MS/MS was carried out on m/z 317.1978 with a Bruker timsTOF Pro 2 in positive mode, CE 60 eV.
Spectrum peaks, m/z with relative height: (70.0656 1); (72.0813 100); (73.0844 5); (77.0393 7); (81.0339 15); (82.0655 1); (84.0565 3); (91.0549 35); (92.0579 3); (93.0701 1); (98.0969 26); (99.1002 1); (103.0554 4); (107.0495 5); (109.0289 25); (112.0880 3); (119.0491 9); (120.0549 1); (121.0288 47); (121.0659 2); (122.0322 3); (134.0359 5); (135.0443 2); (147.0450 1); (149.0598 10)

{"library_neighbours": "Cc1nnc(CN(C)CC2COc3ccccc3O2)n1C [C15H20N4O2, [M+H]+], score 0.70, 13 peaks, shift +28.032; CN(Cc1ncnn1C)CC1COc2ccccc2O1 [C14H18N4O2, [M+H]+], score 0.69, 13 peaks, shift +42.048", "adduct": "[M+H]+", "neutral_mass": "316.1899", "formula": "C17H24N4O2", "fragments": "149.0598 C9H9O2+; 121.0288 C7H5O2+; 119.0491 C8H7O+; 109.0289 C6H5O2+; 98.0969 C6H12N+; 91.0549 C7H7+; 81.0339 C5H5O+; 72.0813 C4H10N+", "smiles": "CCN(Cc1nnc(C)n1CC)CC1COc2ccccc2O1"}
